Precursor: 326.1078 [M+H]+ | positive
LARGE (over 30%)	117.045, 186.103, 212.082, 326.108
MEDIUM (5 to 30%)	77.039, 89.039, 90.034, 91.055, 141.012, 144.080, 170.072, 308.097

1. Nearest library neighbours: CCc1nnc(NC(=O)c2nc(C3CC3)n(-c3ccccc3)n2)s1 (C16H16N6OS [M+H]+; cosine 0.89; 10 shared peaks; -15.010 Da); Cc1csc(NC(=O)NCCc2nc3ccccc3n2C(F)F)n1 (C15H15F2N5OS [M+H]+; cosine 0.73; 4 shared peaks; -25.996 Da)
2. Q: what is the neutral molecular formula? C16H15N5OS
3. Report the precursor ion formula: C16H16N5OS+
4. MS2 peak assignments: 212.082 C12H10N3O+, 186.103 C11H12N3+, 141.012 C5H5N2OS+
5. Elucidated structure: Cc1cnc(NC(=O)c2nc(C3CC3)n(-c3ccccc3)n2)s1
6. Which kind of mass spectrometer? Bruker timsTOF Pro 2
7. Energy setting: stepped 20/40/60 eV
8. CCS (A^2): 181.9
